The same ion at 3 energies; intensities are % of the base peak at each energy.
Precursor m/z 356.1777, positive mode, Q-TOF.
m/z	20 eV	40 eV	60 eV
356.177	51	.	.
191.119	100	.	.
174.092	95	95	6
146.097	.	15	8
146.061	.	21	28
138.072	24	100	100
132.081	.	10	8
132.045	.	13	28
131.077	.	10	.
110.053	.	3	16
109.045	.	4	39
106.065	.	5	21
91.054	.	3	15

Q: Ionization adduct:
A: [M+H]+
Q: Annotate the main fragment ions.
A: 146.061 C9H8NO+; 138.072 C8H9FN+; 132.045 C8H6NO+; 110.053 C7H7F+; 109.045 C7H6F+; 106.065 C7H8N+; 91.054 C7H7+
Q: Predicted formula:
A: C20H22FN3O2
Q: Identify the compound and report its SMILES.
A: Cc1cc(F)ccc1NCC(=O)NCc1cccc(NC(=O)C2CC2)c1
